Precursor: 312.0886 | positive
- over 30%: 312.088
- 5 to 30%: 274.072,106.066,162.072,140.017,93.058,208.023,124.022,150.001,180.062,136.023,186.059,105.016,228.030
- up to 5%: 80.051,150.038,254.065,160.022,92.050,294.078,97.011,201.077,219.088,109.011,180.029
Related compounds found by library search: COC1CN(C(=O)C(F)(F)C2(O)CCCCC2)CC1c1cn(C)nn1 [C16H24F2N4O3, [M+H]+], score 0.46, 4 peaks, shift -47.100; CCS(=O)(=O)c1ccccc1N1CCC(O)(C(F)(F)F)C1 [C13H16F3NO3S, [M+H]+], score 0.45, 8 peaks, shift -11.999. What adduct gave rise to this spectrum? [M+H]+. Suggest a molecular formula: C12H16F3NO3S. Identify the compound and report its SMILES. CCS(=O)(=O)c1ccccc1NCC(C)(O)C(F)(F)F. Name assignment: 3-{[2-(ethanesulfonyl)phenyl]amino}-1,1,1-trifluoro-2-methylpropan-2-ol. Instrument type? Bruker timsTOF Pro 2. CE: stepped 20/40/60 eV. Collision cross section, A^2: 160.2.
